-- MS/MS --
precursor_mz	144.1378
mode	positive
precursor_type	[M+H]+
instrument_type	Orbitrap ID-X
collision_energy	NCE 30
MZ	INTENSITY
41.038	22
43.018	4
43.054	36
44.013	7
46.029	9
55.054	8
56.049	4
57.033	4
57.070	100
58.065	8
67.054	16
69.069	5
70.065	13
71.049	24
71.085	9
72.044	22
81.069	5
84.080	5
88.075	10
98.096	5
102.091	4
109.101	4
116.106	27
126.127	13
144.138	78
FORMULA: C8H17NO
NAME: Valpromide
SMILES: CCCC(CCC)C(N)=O
